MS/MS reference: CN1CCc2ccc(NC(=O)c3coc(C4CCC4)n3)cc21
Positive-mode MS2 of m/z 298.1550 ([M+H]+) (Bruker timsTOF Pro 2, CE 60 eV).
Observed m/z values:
96.0453 = 16 "C5H6NO+"
106.0656 = 15 "C7H8N+"
118.0655 = 17 "C8H8N+"
122.0246 = 74 "C6H4NO2+"
131.0663 = 18
133.0769 = 27 "C8H9N2+"
134.0607 = 17 "C8H8NO+"
147.0924 = 100 "C9H11N2+"
150.0560 = 14 "C8H8NO2+"
159.0558 = 84 "C9H7N2O+"
160.0637 = 86 "C9H8N2O+"
172.0882 = 32 "C10H10N3+"
173.0719 = 17 "C10H9N2O+"
175.0876 = 12 "C10H11N2O+"
198.1034 = 19 "C12H12N3+"
200.0823 = 15 "C11H10N3O+"
236.0827 = 18 "C14H10N3O+"
254.0932 = 22 "C14H12N3O2+"
255.1002 = 14 "C14H13N3O2+"
CCS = 182.4
